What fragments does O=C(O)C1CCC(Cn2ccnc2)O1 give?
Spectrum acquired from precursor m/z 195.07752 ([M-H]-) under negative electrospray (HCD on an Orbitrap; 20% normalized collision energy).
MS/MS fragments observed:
over 30%: [67.02968 [C3H3N2-] 177.06618 [C9H9N2O2-] 195.07674 [C9H11N2O3-]]
5 to 30%: [72.99258 [C2HO3-] 83.04973 [C5H7O-] 133.07655 [C8H9N2-]]
